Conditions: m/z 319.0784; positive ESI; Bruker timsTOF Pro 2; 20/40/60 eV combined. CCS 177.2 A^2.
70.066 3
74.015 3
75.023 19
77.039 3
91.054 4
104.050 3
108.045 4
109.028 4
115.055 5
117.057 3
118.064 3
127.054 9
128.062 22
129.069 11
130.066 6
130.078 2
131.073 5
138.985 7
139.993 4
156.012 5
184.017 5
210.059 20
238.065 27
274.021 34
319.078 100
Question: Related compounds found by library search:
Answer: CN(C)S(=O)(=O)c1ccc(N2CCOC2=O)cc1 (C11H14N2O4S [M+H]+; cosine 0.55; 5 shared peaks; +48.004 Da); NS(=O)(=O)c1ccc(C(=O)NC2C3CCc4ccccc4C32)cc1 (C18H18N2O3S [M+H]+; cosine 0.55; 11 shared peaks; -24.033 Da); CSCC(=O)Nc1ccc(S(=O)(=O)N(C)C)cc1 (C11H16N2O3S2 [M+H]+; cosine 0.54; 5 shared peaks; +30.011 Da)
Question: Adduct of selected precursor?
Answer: [M+H]+
Question: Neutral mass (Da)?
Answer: 318.0708
Question: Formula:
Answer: C12H18N2O4S2
Question: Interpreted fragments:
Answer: 274.021 C10H12NO4S2+; 210.059 C10H12NO2S+; 156.012 C6H6NO2S+; 139.993 C6H4O2S+; 138.985 C6H3O2S+; 75.023 C6H3+; 74.015 C6H2+; 70.066 C4H8N+
Question: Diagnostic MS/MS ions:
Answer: 77.039 = phenyl
Question: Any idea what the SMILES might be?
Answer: CN(C)S(=O)(=O)c1ccc(S(=O)(=O)NCC2CC2)cc1
